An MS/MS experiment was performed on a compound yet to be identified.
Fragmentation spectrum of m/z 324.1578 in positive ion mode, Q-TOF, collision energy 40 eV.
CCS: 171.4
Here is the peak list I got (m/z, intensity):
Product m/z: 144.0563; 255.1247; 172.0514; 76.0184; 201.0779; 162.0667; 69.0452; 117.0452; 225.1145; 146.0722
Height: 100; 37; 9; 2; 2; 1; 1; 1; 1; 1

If [M+H]+ is correct, the neutral compound is 324.1578 - 1.0073 = 323.1505 Da.
Accurate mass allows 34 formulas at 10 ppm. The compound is C16H17N7O (+3.3 ppm, 12 rings plus double bonds).
Breaking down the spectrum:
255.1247 C14H15N4O+, loss of C2H3N3
172.0514 C9H6N3O+, loss of C7H12N4
144.0563 C8H6N3+, loss of C8H12N4O
Product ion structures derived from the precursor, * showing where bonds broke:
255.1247 *CC1CCCN1C(=O)c1cc(-n2cccn2)ccn1
172.0514 *C(=O)c1cc(-n2cccn2)ccn1
144.0563 *c1cc(-n2cccn2)ccn1
Identified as 4-(1H-pyrazol-1-yl)-2-[(2S)-2-[(1H-1,2,3-triazol-1-yl)methyl]pyrrolidine-1-carbonyl]pyridine (C16H17N7O); SMILES: O=C(c1cc(-n2cccn2)ccn1)N1CCCC1Cn1ccnn1
